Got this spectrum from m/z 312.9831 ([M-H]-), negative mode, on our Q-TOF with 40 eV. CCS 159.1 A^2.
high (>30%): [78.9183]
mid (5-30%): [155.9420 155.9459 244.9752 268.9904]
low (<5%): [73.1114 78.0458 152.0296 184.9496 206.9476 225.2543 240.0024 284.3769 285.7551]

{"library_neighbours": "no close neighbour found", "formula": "C11H11BrN2O4", "fragments": "155.9459 C5H3BrN-; 78.9183 Br-", "diagnostic_ions": "78.9183 = bromide", "groups": "carboxylic acid; amide; pyridine; morpholine; aryl bromide", "smiles": "O=C(O)C1CN(C(=O)c2cncc(Br)c2)CCO1", "name": "4-(5-bromopyridine-3-carbonyl)morpholine-2-carboxylic acid"}
